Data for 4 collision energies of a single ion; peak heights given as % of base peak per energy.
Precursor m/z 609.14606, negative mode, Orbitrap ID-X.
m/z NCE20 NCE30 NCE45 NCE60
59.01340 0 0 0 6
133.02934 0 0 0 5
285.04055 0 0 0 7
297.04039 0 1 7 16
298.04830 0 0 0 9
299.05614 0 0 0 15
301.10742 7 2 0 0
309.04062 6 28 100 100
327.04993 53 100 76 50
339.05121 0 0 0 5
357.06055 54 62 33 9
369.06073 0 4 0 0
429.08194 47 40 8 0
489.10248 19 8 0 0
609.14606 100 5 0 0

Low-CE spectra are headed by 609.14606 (C27H29O16-); high-CE spectra are headed by 309.04062 (C17H9O6-).
1. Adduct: [M-H]-
2. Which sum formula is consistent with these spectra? C27H30O16
3. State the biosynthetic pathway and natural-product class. Shikimates and Phenylpropanoids; Flavonoids; Flavones
4. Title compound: 2''-O-beta-L-galactopyranosylorientin
5. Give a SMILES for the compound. O=c1cc(-c2ccc(O)c(O)c2)oc2c(C3OC(CO)C(O)C(O)C3OC3OC(CO)C(O)C(O)C3O)c(O)cc(O)c12
